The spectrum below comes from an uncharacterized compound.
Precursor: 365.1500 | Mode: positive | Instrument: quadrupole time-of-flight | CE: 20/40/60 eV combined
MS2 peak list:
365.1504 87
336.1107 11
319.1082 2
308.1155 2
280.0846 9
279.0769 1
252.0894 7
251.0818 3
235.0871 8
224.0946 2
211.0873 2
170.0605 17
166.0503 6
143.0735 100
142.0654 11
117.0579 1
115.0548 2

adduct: [M+H]+
formula: C21H20N2O4
groups: amide, benzene ring, pyridine
smiles: c1(NC(=O)c2ccc3nccc(C)c3c2)cc2c(cc1OCC)OCCO2
